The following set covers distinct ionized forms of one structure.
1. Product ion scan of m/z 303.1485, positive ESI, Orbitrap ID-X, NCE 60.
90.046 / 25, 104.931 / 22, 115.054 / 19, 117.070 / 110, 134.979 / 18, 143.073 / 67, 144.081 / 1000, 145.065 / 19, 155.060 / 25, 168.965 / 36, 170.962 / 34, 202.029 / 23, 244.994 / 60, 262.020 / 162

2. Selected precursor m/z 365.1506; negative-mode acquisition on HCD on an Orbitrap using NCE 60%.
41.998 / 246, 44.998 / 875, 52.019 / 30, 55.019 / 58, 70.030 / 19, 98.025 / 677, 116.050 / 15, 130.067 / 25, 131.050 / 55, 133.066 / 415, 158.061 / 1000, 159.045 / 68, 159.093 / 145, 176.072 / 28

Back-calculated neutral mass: 320.1518 from 303.1485 as [M+H-H2O]+, 320.1524 from 365.1506 as [M+HCOO]-.
FORMULA	C20H20N2O2
FRAGMENTS	from the [M+HCOO]- precursor, 159.093 C10H11N2-; 158.061 C10H8NO-; 133.066 C9H9O-; 98.025 C4H4NO2-; 41.998 CNO-
SMILES	c1(C(=O)CCC(=O)NCCc2c[nH]c3ccccc23)ccccc1
